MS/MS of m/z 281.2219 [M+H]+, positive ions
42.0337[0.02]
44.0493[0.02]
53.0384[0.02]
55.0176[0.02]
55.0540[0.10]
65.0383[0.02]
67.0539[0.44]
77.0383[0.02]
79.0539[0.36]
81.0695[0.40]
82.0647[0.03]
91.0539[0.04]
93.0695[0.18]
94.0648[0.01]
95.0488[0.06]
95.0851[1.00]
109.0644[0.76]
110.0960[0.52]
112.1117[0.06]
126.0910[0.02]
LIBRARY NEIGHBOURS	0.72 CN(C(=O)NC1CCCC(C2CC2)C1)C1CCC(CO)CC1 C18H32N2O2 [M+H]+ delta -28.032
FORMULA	C16H28N2O2
FRAGMENTS	110.0960 C7H12N+; 109.0644 C7H9O+; 95.0851 C7H11+; 81.0695 C6H9+; 67.0539 C5H7+
SMILES	COC1CCC(CNC(=O)C2NCC23CCCC3)CC1
INSTRUMENT	Orbitrap ID-X
COLLISION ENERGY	NCE 60
